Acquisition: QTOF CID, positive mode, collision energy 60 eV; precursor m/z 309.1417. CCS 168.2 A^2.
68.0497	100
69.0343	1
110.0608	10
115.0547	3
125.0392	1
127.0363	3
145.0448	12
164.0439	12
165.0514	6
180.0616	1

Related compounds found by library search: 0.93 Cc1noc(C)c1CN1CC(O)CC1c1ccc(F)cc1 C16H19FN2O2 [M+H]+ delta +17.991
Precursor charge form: [M+H]+
Possible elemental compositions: C16H18F2N2O2 (+2.6 ppm), C13H22ClF5 (+4.6 ppm), C19H17FN2O (+6.3 ppm); 32 CHNOPSFCl formulas within 10 ppm
What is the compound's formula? C16H18F2N2O2
What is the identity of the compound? 5-(3,4-difluorophenyl)-1-[(3,5-dimethyl-1,2-oxazol-4-yl)methyl]pyrrolidin-3-ol
Structure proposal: Cc1noc(C)c1CN1CC(O)CC1c1ccc(F)c(F)c1
